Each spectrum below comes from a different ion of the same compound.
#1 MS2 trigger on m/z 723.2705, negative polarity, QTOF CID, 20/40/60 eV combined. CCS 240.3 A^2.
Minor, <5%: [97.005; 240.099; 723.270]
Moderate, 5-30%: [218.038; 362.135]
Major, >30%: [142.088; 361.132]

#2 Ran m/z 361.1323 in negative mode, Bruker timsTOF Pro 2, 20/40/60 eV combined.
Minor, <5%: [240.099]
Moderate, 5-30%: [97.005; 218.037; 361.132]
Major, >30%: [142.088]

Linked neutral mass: 362.1389 from 723.2705 as [2M-H]-, 362.1396 from 361.1323 as [M-H]-
{"formula": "C17H19FN4O4", "fragments": "from the [M-H]- precursor, 218.037 C10H5FN3O2-, 142.088 C7H12NO2-", "smiles": "O=C(O)CC1CCCN(C(=O)NCc2nc(-c3cccc(F)c3)no2)C1", "name": "2-[1-({[3-(3-fluorophenyl)-1,2,4-oxadiazol-5-yl]methyl}carbamoyl)piperidin-3-yl]acetic acid"}
